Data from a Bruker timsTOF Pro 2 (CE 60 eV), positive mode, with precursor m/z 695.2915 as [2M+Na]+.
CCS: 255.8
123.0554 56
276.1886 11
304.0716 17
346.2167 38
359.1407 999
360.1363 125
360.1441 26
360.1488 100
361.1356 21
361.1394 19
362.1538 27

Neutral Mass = 336.1508
Formula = C17H24N2O3S
Smiles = COC(=O)C1CCCC1C(=O)NC1(c2nc(C)cs2)CCCC1
